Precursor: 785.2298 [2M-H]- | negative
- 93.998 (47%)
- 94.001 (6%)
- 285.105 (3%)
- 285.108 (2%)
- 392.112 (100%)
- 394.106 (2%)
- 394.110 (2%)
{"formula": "C18H23N3O3S2", "fragments": "93.998 CH4NO2S-", "smiles": "Cc1nc(-c2cccc(C(=O)N3CCC(CNS(C)(=O)=O)CC3)c2)cs1", "name": "N-({1-[3-(2-methyl-1,3-thiazol-4-yl)benzoyl]piperidin-4-yl}methyl)methanesulfonamide", "instrument": "Bruker timsTOF Pro 2", "collision_energy": "60 eV", "ccs": "269.2"}
